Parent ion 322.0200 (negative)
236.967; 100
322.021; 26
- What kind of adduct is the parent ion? [M-H]-
- Neutral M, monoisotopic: 323.0269
- Best-fit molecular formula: C13H14BrN3O2
- What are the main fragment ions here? 236.967 C9H6BrN2O-
- Unsaturation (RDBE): 8
- Translate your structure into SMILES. CC(C)NC(=O)Cc1nc2cc(Br)ccc2c(=O)[nH]1
- MS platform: Bruker timsTOF Pro 2
- Which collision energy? 20 eV
- Collision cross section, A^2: 166.3
